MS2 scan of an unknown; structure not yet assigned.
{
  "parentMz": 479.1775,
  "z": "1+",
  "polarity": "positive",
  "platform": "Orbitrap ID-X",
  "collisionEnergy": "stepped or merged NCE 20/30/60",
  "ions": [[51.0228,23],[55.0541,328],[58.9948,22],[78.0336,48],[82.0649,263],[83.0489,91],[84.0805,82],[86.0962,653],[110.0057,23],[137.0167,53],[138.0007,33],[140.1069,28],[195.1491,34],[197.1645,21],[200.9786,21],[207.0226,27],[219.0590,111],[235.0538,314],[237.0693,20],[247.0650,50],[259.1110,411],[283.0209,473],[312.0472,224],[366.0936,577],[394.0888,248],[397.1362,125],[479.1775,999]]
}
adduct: [M+H]+
formula: C22H30N4O4S2
smiles: Cc1sc(-c2noc(C3CCC3)n2)cc1S(=O)(=O)N1CCC(C(=O)N2CCCCC2)CC1
name: 1-{[5-(5-CYCLOBUTYL-1,2,4-OXADIAZOL-3-YL)-2-METHYLTHIOPHEN-3-YL]SULFONYL}-4-(PIPERIDINE-1-CARBONYL)PIPERIDINE
